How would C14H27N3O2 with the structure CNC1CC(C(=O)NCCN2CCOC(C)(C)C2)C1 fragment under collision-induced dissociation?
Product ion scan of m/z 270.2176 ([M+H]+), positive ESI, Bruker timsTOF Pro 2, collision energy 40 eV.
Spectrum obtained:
MZ,RA (%),Ion
155.1183,83,C8H15N2O+
142.1236,27,C8H16NO+
124.0764,60,C7H10NO+
112.0761,35,C6H10NO+
111.0922,7,C6H11N2+
98.0603,47,C5H8NO+
96.0811,8,C6H10N+
86.0602,11,C4H8NO+
84.0806,100,C5H10N+
81.0336,16,C5H5O+
72.0440,21,C3H6NO+
70.0652,28,C4H8N+
